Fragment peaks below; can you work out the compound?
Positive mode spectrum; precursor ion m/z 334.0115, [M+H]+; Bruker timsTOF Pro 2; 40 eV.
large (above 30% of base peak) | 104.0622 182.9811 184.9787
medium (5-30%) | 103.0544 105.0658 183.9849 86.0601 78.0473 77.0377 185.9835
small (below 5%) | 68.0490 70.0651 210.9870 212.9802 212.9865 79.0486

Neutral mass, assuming [M+H]+: 334.0115 - 1.0073 = 333.0042 Da.
Allowing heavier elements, C12H16BrNO3S fits at +2.4 ppm (RDBE 5).
Which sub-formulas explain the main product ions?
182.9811 C8H8Br+, loss of C4H9NO3S
104.0622 C8H8+, loss of C4H9BrNO3S
103.0544 C8H7+, loss of C4H10BrNO3S
86.0601 C4H8NO+, loss of C8H9BrO2S
77.0377 C6H5+, loss of C6H12BrNO3S; phenyl
70.0651 C4H8N+, loss of C8H9BrO3S; pyrrolinium (proline/pyrrolidine immonium)
68.0490 C4H6N+, loss of C8H11BrO3S
Identified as O=S(=O)(c1cc(C)c(Br)cc1C)N1CCC(O)C1 (molecular formula C12H16BrNO3S).
